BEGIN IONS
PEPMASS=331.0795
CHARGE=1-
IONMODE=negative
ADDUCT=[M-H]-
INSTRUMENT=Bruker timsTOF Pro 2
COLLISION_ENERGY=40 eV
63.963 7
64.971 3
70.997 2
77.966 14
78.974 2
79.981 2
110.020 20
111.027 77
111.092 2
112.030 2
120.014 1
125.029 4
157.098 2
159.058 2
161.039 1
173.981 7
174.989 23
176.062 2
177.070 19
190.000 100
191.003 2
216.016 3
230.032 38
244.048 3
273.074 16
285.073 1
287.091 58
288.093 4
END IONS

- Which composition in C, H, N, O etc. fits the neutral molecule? C13H20N2O4S2
- Structural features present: carboxylic acid; tertiary amine; sulfonamide; piperidine; thiophene
- Structure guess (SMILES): Cc1cc(C)c(S(=O)(=O)NC2CCN(CC(=O)O)CC2)s1
